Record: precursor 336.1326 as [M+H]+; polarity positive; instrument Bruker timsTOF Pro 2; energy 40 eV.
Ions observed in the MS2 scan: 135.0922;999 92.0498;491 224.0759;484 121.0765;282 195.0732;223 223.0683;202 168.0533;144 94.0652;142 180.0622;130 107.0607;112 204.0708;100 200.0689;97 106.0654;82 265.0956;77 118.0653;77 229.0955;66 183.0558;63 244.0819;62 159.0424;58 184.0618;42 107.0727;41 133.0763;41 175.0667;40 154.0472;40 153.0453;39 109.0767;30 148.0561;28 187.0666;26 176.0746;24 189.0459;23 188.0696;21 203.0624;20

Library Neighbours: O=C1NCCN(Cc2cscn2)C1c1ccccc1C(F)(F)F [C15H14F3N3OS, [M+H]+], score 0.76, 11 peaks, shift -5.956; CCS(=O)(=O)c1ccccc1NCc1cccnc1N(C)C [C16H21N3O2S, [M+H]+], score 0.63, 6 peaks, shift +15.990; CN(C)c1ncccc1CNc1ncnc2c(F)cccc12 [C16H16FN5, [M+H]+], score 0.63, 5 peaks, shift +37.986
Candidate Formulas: C17H16F3N3O (+2.3 ppm), C9H20F3N5O3S (+4.3 ppm), C11H18F5N3O3 (-4.5 ppm), C14H17N5O5 (+7.0 ppm), C10H22FNO10 (+7.6 ppm); 57 CHNOPSFCl formulas within 10 ppm
Formula: C17H16F3N3O
Smiles: O=C1NCCN(Cc2ccccn2)C1c1ccccc1C(F)(F)F
Name: 4-[(pyridin-2-yl)methyl]-3-[2-(trifluoromethyl)phenyl]piperazin-2-one
